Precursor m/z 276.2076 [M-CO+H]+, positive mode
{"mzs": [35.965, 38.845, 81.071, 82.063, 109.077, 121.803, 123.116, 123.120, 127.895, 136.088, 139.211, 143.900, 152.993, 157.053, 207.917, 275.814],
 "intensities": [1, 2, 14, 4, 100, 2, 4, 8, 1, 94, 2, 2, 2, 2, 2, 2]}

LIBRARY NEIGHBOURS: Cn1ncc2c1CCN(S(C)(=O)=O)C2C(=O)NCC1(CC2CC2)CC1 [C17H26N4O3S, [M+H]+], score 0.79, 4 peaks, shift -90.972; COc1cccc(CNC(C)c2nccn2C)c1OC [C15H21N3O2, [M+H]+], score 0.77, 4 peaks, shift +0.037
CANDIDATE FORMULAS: C17H25N3O2 (+1.9 ppm), C12H26ClN7 (+4.7 ppm), C14H29N3O2S (-9.3 ppm); 10 CHNOPSFCl formulas within 10 ppm
FORMULA: C17H25N3O2
FRAGMENTS: 136.088 C7H10N3+, 109.077 C6H9N2+, 81.071 C6H9+
SMILES: Cc1nn(C2CCCCC2)c(C)c1NC(=O)C12COCC1C2
INSTRUMENT: Bruker timsTOF Pro 2
COLLISION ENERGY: 40 eV
CCS: 167.2
